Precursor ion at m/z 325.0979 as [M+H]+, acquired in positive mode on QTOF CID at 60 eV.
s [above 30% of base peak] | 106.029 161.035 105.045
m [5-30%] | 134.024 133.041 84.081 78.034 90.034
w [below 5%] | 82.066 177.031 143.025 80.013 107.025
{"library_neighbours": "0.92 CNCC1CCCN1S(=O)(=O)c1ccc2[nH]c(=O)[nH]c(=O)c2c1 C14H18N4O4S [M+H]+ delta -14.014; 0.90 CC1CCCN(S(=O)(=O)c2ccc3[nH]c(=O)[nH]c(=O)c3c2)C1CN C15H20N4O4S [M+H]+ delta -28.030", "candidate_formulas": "C16H15F3N2S (-0.6 ppm), C13H16N4O4S (+4.3 ppm), C10H14F2N4O6 (+7.7 ppm), C12H21ClF4OS (-9.7 ppm); 74 CHNOPSFCl formulas within 10 ppm", "formula": "C13H16N4O4S", "precursor_ion": "C13H17N4O4S+", "groups": "primary amine, sulfonamide, benzene ring, pyrrolidine, pyrimidine", "smiles": "NCC1CCCN1S(=O)(=O)c1ccc2[nH]c(=O)[nH]c(=O)c2c1"}
